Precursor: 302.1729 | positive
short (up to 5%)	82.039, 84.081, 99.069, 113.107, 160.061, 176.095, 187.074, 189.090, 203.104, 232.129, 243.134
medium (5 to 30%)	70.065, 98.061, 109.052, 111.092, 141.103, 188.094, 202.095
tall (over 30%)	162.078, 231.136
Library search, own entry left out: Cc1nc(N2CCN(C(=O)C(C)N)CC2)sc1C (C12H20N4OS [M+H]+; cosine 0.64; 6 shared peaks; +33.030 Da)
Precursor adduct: [M+H]+
Candidate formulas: C14H19N7O (+1.7 ppm), C9H19F4N7 (+6.0 ppm), C16H28ClNS (+8.4 ppm); 20 CHNOPSFCl formulas within 10 ppm
What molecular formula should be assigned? C14H19N7O
Can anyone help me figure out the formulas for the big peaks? 231.136 C11H15N6+; 188.094 C9H10N5+; 162.078 C7H8N5+; 141.103 C7H13N2O+; 98.061 C5H8NO+
Molecular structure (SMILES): CN1CCC(N2CCN(c3cncc4ncnn34)CC2)C1=O
Instrument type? Bruker timsTOF Pro 2
Collision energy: 40 eV
Collision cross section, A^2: 169.5
